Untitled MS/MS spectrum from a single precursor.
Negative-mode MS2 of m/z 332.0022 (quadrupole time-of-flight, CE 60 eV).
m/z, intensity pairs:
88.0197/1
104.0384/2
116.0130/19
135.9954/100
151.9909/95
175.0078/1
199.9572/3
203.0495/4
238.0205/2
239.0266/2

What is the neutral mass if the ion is [M-H]-? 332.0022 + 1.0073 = 333.0095 Da.
Mass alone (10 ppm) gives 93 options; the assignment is C13H8ClN5O2S, error +2.3 ppm, RDBE 12.
Candidate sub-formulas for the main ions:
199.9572 C7H3ClNO2S-, loss of C6H4N4
135.9954 C7H3ClN-, loss of C6H4N4O2S
The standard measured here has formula C13H8ClN5O2S and structure N#Cc1ccc(S(=O)(=O)Nc2ccc3[nH]nnc3c2)cc1Cl.
